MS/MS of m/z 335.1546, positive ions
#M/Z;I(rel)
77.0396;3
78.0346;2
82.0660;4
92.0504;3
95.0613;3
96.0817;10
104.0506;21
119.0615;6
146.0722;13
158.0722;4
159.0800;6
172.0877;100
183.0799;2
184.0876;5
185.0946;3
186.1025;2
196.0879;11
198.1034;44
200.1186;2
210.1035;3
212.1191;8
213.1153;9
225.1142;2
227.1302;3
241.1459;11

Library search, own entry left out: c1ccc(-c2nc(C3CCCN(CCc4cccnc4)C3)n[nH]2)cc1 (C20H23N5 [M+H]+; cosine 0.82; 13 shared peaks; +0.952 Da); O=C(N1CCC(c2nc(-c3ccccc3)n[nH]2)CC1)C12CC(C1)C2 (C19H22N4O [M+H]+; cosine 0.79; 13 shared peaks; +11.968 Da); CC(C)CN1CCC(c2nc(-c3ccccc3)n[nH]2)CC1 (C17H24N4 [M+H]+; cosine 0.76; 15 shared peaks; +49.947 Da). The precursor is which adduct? [M+H]+. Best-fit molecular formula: C16H22N4O2S. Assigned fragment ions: 241.1459 C14H17N4+, 213.1153 C9H17N4S+, 212.1191 C13H14N3+, 198.1034 C12H12N3+, 196.0879 C12H10N3+, 172.0877 C10H10N3+, 146.0722 C8H8N3+, 96.0817 C6H10N+. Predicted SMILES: CS(=O)(=O)CCN1CCCC(c2n[nH]c(-c3ccccc3)n2)C1. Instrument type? Bruker timsTOF Pro 2. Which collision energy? 60 eV. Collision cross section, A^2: 174.2.
